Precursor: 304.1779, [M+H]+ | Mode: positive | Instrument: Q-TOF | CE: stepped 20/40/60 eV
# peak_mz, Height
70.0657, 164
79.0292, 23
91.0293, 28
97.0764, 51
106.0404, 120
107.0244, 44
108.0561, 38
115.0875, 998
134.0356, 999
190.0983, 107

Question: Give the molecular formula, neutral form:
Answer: C15H21N5O2
Question: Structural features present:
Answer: lactam, nitrile, urea
Question: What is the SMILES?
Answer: CC(C)(C)n1cc(C#N)cc1NC(=O)NC1CCCNC1=O
